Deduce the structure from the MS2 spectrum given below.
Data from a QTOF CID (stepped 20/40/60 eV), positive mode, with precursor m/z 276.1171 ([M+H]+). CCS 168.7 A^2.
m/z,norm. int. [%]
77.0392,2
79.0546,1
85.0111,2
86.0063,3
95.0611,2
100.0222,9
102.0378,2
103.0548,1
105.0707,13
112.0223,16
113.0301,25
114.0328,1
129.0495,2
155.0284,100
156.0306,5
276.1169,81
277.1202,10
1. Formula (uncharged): C14H17N3OS
2. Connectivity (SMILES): Cc1ccc(CNC(=O)NCc2scnc2C)cc1
